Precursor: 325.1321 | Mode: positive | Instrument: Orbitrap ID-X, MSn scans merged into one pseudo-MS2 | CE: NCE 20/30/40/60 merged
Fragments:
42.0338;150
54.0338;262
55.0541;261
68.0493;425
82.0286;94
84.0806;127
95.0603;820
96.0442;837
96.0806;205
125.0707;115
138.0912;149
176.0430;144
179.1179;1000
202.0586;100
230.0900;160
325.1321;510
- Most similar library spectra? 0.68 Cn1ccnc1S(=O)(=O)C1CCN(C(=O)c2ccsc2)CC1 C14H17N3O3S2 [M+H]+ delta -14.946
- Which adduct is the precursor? [M+H]+
- What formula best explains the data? C14H20N4O3S
- Are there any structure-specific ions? 84.0806 = tetrahydropyridinium (piperidine type)
- What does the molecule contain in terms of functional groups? sulfone; tertiary amine; piperidine; imidazole
- Structure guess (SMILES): Cc1cc(CN2CCC(S(=O)(=O)c3nccn3C)CC2)on1
